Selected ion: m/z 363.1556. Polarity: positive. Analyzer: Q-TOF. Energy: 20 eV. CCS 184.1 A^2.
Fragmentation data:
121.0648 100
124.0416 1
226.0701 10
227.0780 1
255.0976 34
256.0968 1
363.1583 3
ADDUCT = [M+H]+
FORMULA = C18H22N2O6
FRAGMENTS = 255.0976 C11H15N2O5+, 226.0701 C10H12NO5+, 121.0648 C8H9O+
NAME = 4-{1-[(4-methoxyphenyl)methyl]-5-oxopyrrolidine-3-carbonyl}morpholine-2-carboxylic acid
SMILES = COc1ccc(CN2CC(C(=O)N3CCOC(C(=O)O)C3)CC2=O)cc1
